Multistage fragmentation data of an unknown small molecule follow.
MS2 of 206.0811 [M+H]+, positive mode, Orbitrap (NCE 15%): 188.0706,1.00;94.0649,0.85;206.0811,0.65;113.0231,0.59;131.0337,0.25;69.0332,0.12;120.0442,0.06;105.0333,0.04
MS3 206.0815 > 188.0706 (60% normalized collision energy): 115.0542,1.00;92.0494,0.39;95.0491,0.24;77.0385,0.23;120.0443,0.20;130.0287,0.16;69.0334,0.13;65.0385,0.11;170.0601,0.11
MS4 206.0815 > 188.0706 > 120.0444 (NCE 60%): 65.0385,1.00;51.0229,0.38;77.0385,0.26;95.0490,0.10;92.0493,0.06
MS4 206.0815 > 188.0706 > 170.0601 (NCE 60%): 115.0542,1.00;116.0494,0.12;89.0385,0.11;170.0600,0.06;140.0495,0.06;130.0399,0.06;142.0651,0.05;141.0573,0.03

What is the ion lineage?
C11H12NO3+ -(H2O)-> C11H10NO2+ -(C4H4O)-> C7H6NO+
C11H12NO3+ -(H2O)-> C11H10NO2+ -(H2O)-> C11H8NO+
Q: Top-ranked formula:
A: C11H11NO3
Q: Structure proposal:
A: O=C(O)C1(C(=O)Nc2ccccc2)CC1
